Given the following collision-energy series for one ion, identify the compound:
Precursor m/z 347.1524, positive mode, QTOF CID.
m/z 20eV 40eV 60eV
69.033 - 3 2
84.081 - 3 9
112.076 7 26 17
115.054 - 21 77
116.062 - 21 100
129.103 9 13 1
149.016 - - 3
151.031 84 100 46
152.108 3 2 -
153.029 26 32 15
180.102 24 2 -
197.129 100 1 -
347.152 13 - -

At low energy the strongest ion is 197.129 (C10H17N2O2+), but at high energy 116.062 (C9H8+) outgrows it.
1. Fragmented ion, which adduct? [M+H]+
2. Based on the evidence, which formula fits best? C19H23ClN2O2
3. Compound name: N-(5-chloro-2,3-dihydro-1H-inden-1-yl)-1-cyclopropanecarbonylpiperidine-4-carboxamide
4. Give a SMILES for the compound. O=C(NC1CCc2cc(Cl)ccc21)C1CCN(C(=O)C2CC2)CC1
